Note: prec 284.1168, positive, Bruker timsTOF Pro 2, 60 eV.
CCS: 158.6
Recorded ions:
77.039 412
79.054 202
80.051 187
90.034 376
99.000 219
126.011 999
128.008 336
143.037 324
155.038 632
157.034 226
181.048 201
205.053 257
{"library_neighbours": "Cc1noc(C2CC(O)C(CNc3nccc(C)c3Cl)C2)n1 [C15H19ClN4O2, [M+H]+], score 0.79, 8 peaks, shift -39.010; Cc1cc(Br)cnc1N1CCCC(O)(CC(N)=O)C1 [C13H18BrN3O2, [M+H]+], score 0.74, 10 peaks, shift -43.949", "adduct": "[M+H]+", "formula": "C13H18ClN3O2", "smiles": "Cc1ccnc(N2CCCC(O)(CC(N)=O)C2)c1Cl"}
